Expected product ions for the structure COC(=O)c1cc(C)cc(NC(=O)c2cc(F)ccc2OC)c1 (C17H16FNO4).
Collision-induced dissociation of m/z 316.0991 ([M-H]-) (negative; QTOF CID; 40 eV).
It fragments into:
30-100%: 95.031 [C6H4F-] | 5-30%: 123.025 [C7H4FO-] | 0-5%: 131.038 [C8H5NO-]; 125.041 [C7H6FO-]; 103.019 [C7H3O-]
